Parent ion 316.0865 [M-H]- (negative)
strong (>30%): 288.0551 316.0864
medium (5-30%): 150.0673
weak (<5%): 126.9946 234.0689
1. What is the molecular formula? C16H16ClN3O2
2. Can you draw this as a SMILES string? CNc1cc(C(=O)NC2CCOc3c(Cl)cccc32)ccn1
3. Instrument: Bruker timsTOF Pro 2
4. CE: 20 eV
5. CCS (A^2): 178.8
